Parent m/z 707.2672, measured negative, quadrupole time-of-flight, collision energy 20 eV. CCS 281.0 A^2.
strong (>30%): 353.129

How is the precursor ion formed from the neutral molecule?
[2M-H]-
Top-ranked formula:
C23H18N2O2
What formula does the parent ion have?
C46H35N4O4-
Label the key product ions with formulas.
353.129 C23H17N2O2-
